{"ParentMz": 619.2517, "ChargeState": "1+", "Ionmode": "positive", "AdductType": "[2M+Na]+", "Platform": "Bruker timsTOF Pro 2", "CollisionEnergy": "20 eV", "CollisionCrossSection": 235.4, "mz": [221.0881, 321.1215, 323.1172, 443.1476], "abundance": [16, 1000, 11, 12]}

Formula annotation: C17H18N2O3
Main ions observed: 321.1215 C17H18N2NaO3+
